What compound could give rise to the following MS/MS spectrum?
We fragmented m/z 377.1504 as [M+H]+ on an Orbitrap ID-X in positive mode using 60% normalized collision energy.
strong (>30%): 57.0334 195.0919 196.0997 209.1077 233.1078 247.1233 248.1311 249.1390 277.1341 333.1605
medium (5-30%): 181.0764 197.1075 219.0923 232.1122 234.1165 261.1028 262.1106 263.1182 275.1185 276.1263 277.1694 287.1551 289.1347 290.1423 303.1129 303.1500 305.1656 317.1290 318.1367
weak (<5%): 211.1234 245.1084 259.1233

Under [M+H]+, neutral M equals 377.1504 - 1.0073 = 376.1431 Da.
Mass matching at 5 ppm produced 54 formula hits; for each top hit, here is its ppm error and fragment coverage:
C11H25FN4O7S +0.9 ppm, 96%
C13H22FN6O4P +1.9 ppm, 86%
C22H20N2O4 +2.2 ppm, 97%
C12H21FN8O3S -2.7 ppm, 82%
C12H18F2N8O4 +3.2 ppm, 96%
Top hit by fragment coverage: C22H20N2O4 [+2.2 ppm, RDBE 14]
Product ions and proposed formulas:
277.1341 C18H17N2O+, loss of C4H4O3
249.1390 C17H17N2+, loss of C5H4O4
248.1311 C17H16N2+, loss of C5H5O4
247.1233 C17H15N2+, loss of C5H6O4
233.1078 C16H13N2+, loss of C6H8O4
Fragmentation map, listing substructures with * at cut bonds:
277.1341 *Cc1c(*)cc2n(c1=O)Cc1c-2nc2ccccc2c1CC
Identified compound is 7-Ethylcamptothecin; C22H20N2O4; CCc1c2c(nc3ccccc13)-c1cc3c(c(=O)n1C2)COC(=O)C3(O)CC
Any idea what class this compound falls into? Camptothecins
